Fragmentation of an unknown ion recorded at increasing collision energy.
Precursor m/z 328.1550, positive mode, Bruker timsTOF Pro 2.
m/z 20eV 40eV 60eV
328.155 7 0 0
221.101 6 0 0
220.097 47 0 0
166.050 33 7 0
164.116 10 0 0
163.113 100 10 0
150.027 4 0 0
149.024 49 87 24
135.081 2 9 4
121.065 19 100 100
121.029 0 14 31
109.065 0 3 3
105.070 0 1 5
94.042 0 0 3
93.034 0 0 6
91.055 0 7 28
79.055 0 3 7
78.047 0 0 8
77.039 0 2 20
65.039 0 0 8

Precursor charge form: [M+H]+
Key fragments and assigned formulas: 220.097 C12H14NO3+; 166.050 C8H8NO3+; 163.113 C11H15O+; 149.024 C8H5O3+; 121.029 C7H5O2+; 91.055 C7H7+; 77.039 C6H5+
Elemental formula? C19H21NO4
Enter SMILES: COc1ccc(C(C)(C)CNC(=O)c2ccc(C(=O)O)cc2)cc1
Name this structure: 4-{[2-(4-methoxyphenyl)-2-methylpropyl]carbamoyl}benzoic acid
